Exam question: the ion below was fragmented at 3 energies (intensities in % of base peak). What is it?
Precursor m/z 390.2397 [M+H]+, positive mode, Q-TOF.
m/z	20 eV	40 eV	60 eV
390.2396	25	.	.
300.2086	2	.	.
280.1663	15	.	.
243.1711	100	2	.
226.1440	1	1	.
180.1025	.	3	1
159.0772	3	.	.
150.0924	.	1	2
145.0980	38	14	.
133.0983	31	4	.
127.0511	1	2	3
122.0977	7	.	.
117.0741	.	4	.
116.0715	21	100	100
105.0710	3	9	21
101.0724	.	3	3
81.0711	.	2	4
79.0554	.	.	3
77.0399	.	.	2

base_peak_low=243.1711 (C12H23N2O3+); base_peak_high=116.0715 (C5H10NO2+)
Neutral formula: C21H31N3O4. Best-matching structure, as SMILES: COCC(=O)N1CCN(C(=O)NCc2cccc(C)c2)CCC12CCOCC2.
